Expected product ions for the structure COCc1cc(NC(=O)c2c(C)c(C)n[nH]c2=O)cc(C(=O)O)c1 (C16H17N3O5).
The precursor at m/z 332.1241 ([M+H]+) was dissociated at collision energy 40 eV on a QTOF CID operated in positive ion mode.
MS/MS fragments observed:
95.0501,133
122.0616,133
123.0575,226
136.0728,98
150.0545,139
151.0498,1000
227.0686,98
254.0916,230
CCS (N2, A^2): 174.4
